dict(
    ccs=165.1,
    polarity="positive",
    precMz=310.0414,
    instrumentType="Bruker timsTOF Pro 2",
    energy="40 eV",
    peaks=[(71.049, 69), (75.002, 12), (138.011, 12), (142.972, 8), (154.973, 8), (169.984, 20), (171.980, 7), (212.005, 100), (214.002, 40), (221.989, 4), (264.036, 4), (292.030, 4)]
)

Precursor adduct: [M+H]+
Exact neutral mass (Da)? 309.0339
The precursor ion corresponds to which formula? C13H13ClN3O2S+
Assign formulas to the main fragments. 292.030 C13H11ClN3OS+; 264.036 C12H11ClN3S+; 221.989 C9H5ClN3S+; 212.005 C8H7ClN3S+; 138.011 C5H4N3S+; 71.049 C4H7O+
Composition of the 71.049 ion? C4H7O+
What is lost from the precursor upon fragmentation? H2O (water) to 292.030, C4H8O2 (C4H8O2) to 221.989
Anyone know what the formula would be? C13H12ClN3O2S
Sum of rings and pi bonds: 9
Notes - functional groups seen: amide; benzene ring; aryl chloride
Structure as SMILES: O=C(Nc1nsc(-c2ccccc2Cl)n1)C1CCCO1
